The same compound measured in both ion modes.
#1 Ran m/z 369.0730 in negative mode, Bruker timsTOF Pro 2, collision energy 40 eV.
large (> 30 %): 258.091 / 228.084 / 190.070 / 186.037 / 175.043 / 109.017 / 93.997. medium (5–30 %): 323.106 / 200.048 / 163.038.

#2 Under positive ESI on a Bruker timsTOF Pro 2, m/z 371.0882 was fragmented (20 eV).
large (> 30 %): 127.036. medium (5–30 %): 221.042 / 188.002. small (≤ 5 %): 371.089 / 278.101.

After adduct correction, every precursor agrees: 370.0803 from 369.0730 as [M-H]-, 370.0809 from 371.0882 as [M+H]+.
Question: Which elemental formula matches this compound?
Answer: C16H16F2N2O4S
Question: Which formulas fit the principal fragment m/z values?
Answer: from the [M+H]+ precursor, 188.002 C6H6NO4S+, 127.036 C7H5F2+
Question: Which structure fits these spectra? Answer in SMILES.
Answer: CNS(=O)(=O)c1cc(C(=O)N(Cc2ccc(F)cc2F)C2CC2)co1
